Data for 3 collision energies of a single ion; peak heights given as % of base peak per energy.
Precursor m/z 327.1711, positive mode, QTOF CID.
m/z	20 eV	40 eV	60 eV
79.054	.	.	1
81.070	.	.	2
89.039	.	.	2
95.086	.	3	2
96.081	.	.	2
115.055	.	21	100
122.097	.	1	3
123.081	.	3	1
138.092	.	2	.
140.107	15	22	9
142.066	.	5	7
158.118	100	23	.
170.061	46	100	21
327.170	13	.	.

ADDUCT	[M+H]+
FRAGMENTS	170.061 C11H8NO+; 158.118 C8H16NO2+; 140.107 C8H14NO+
FORMULA	C19H22N2O3
SMILES	O=C(O)CCC1CCCCN1C(=O)c1ccc(-c2ccccc2)[nH]1
NAME	3-[1-(5-phenyl-1H-pyrrole-2-carbonyl)piperidin-2-yl]propanoic acid
